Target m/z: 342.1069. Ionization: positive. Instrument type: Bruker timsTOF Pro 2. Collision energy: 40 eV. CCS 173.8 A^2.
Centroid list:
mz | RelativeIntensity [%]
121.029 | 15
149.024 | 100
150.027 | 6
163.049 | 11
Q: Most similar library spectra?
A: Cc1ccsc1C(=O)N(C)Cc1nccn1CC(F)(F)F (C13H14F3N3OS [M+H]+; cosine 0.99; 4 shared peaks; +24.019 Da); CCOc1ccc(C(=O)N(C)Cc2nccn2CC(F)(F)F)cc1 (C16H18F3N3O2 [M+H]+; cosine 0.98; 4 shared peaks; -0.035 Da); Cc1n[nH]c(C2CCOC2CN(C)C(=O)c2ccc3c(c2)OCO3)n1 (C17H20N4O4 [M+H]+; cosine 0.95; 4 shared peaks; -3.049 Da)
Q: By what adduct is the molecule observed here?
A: [M+H]+
Q: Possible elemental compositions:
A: C15H14F3N3O3 (+2.6 ppm), C17H21ClFNOS (-5.9 ppm), C13H13F6N3O (+9.8 ppm); 81 CHNOPSFCl formulas within 10 ppm
Q: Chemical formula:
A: C15H14F3N3O3
Q: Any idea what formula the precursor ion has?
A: C15H15F3N3O3+
Q: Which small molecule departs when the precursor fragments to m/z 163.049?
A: C9H9NO3
Q: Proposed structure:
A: CN(Cc1nccn1CC(F)(F)F)C(=O)c1ccc2c(c1)OCO2
